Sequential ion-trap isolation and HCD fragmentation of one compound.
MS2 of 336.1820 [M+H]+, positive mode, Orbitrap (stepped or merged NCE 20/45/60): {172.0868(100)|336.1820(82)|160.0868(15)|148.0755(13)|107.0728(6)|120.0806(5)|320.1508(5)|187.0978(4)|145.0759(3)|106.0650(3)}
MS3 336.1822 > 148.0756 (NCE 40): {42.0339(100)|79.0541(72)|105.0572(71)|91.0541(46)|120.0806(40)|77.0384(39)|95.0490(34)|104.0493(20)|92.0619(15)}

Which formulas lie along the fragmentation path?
C19H22N5O+ -(C10H12N4)-> C9H10NO+
FORMULA: C19H21N5O
SMILES: c1c(C(=O)NCc2cc(-c3cccnc3)nn2C)cccc1N(C)C
